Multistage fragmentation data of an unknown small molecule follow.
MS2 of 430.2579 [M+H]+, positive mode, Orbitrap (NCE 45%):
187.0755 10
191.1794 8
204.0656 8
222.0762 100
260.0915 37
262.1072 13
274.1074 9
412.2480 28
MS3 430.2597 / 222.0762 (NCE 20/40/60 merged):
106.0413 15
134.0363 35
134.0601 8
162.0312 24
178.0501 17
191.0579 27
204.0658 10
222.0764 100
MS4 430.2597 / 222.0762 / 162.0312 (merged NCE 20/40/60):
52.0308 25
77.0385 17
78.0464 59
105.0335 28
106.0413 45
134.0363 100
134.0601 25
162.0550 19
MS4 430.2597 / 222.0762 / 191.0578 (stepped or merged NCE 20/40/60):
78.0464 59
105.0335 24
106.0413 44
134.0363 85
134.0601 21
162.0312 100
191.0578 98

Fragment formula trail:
C25H36NO5+, minus C14H24O gives C11H12NO4+, minus C2H6NO gives C9H6O3+
C25H36NO5+, minus C14H24O gives C11H12NO4+, minus CH3O gives C10H9NO3+
{"formula": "C25H35NO5", "class": "Isoindolines", "smiles": "CC1CCC2C(C)(C)C(O)CCC2(C)C12Cc1c(O)cc3c(c1O2)CN(CCO)C3=O", "name": "Stachybotramide"}
